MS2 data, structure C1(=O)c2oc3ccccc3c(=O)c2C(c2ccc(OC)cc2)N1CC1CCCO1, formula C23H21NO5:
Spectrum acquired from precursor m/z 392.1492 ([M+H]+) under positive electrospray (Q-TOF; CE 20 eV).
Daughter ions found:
'202.050' '7' [C11H8NO3+]
'214.051' '4' [C12H8NO3+]
'228.066' '3' [C13H10NO3+]
'240.066' '14' [C14H10NO3+]
'256.097' '4' [C15H14NO3+]
'284.092' '100' [C16H14NO4+]
'308.092' '5' [C18H14NO4+]
'392.150' '21' [C23H22NO5+]
Collision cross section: 194.9
